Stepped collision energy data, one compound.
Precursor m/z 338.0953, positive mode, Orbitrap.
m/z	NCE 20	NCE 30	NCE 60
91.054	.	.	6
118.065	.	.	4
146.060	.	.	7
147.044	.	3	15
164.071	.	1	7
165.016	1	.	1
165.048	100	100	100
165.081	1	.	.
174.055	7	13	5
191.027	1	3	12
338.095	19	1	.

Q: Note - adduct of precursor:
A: [M+H]+
Q: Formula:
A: C18H15N3O2S
Q: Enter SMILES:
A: C(C(=O)Nc1nc2ccc(C)cc2s1)c1noc2ccc(C)cc12
Q: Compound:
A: 2-(5-methyl-1,2-benzisoxazol-3-yl)-N-(6-methyl-1,3-benzothiazol-2-yl)acetamide
